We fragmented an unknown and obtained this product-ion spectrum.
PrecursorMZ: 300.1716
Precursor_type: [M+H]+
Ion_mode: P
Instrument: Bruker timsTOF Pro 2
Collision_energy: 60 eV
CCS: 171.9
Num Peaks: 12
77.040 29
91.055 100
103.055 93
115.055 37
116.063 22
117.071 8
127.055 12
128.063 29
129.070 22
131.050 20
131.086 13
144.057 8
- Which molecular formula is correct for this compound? C17H21N3O2
- Proposed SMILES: C1(c2ccccc2C(=O)N2CCN3C(=O)NCC3C2)CCC1
